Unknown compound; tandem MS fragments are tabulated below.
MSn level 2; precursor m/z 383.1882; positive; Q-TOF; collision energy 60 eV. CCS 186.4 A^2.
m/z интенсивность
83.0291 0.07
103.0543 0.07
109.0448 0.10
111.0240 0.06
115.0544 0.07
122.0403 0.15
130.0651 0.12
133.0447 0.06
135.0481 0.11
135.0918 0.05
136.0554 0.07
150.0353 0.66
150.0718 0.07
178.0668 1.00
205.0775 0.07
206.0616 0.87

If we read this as [M+H]+, the neutral should be 383.1882 - 1.0073 = 382.1809 Da.
Mass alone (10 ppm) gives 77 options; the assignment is C21H23FN4O2, error +1.1 ppm, RDBE 12.
Given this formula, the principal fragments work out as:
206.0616 C11H9FNO2+, loss of C10H15N3
178.0668 C10H9FNO+, loss of C11H15N3O
150.0353 C8H5FNO+, loss of C13H19N3O
135.0481 C8H6FN+, loss of C13H18N3O2
130.0651 C9H8N+, loss of C12H16FN3O2
122.0403 C7H5FN+, loss of C14H19N3O2
109.0448 C7H6F+, loss of C14H18N4O2; fluorobenzyl
ID: C(=O)(c1cc(N2CCCC2=O)ccc1F)N1CCN(c2cc(C)ccn2)CC1  FORMULA: C21H23FN4O2
